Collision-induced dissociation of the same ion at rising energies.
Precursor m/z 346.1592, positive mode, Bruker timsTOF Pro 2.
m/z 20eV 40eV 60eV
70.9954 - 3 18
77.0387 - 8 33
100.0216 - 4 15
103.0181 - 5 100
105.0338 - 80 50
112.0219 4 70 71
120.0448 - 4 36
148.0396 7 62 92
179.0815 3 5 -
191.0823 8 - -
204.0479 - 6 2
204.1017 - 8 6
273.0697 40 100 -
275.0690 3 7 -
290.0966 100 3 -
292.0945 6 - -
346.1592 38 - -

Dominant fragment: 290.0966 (C14H16N3O2S+) at low energy, 103.0181 (C7H3O+) at high energy.
Adduct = [M+H]+
Fragments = 290.0966 C14H16N3O2S+, 273.0697 C14H13N2O2S+, 148.0396 C8H6NO2+, 120.0448 C7H6NO+, 112.0219 C5H6NS+, 105.0338 C7H5O+, 103.0181 C7H3O+, 100.0216 C4H6NS+
Formula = C18H23N3O2S
Smiles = c1(C)ncc(CN(C)C(=O)c2ccc(C(=O)NC(C)(C)C)cc2)s1
Name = N4-tert-butyl-N1-methyl-N1-[(2-methyl-1,3-thiazol-5-yl)methyl]benzene-1,4-dicarboxamide
